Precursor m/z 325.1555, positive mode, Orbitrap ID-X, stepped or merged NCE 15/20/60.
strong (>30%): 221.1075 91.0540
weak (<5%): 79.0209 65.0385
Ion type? [M+H]+
Uncharged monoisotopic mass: 324.1474
Proposed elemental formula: C19H20N2O3
Class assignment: Indazoles
What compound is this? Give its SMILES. CC(C)(OCc1nn(Cc2ccccc2)c2ccccc12)C(=O)O
What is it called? Bindarit
